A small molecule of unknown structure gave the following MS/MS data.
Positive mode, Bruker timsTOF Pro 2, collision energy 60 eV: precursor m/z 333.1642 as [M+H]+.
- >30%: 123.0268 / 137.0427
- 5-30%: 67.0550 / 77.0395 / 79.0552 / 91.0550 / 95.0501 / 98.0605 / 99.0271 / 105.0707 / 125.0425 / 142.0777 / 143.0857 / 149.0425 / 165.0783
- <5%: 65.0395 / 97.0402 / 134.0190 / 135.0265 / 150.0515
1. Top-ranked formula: C18H24N2O2S
2. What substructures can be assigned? amide, lactam, thioether, benzene ring
3. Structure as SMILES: Cc1ccc(SC2(C(=O)NC3CCC(=O)NC3)CCCC2)cc1
